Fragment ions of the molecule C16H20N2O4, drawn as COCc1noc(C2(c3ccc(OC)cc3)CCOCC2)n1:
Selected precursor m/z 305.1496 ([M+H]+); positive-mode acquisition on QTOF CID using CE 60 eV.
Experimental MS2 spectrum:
high (above 30% of base peak): 91.055, 121.065, 133.065
mid (5-30%): 77.039, 79.055, 90.046, 103.055, 105.070, 107.050, 110.049, 115.054, 118.041, 129.070, 131.049, 135.080, 146.073, 147.080, 158.073
low (below 5%): 128.063
